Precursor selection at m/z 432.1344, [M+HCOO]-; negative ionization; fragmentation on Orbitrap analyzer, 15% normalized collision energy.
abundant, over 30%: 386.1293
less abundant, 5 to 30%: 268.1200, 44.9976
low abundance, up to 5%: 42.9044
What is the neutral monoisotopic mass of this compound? 387.1365
Molecular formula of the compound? C18H21N5O3S
Identify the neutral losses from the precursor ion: CH2O2 (formic acid from the adduct) to 386.1293
Give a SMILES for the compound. Cc1nn(C2CCS(=O)(=O)C2)c(C)c1NC(=O)c1ccc2c(c1)ncn2C
